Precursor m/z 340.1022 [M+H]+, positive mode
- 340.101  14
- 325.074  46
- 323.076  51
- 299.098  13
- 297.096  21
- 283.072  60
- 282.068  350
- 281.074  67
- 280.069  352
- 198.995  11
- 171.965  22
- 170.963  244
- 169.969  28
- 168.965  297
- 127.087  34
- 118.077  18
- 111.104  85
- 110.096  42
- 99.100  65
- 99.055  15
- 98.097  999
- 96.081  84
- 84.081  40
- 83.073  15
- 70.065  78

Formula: C15H22BrN3O
Fragments: 280.069 C14H19BrN+, 168.965 C7H6Br+, 98.097 C6H12N+
Diagnostic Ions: 84.081 = tetrahydropyridinium (piperidine type)
Smiles: NC(=O)NC1CCN(CCCc2ccccc2Br)CC1
Instrument: Bruker timsTOF Pro 2
Collision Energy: 40 eV
Ccs: 170.4
